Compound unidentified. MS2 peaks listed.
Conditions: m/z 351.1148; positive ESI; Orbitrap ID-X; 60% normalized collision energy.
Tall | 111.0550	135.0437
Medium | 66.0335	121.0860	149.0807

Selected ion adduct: [M+Na]+
Q: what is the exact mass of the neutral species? 328.1257
Which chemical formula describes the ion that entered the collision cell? C15H21FN2NaO3S+
Give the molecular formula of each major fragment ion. 66.0335 C4H4N+
Give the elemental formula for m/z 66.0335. C4H4N+
What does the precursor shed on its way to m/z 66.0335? C11H17FNNaO3S
What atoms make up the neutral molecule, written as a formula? C15H21FN2O3S
What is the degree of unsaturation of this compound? 6
Groups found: amide, aniline nitrogen, sulfonamide, benzene ring, piperidine, aryl fluoride
Structure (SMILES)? CC1CCN(C(=O)CN(c2cccc(F)c2)S(C)(=O)=O)CC1
Name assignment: N-(3-fluorophenyl)-N-[2-(4-methylpiperidin-1-yl)-2-oxoethyl]methanesulfonamide
